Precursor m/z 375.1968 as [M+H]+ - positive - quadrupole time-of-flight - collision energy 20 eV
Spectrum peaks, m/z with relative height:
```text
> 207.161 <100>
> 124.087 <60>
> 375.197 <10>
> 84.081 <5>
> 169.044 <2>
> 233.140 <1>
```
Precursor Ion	C18H27N6OS+
Diagnostic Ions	84.081 = tetrahydropyridinium (piperidine type)
Formula	C18H26N6OS
Groups	urea, piperidine, thiazole
Smiles	Cc1cnc(C(C)NC(=O)N2CCCCC2c2nnc3n2CCCC3)s1
